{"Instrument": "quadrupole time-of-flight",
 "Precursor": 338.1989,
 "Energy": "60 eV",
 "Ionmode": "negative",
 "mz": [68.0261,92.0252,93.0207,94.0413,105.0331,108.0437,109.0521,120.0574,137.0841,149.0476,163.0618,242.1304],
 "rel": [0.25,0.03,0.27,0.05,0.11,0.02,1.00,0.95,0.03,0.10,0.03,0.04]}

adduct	[M-H]-
formula	C19H25N5O
smiles	C(c1ccccc1)N1CCCC(C(=O)NC2(c3nnc[nH]3)CCC2)C1
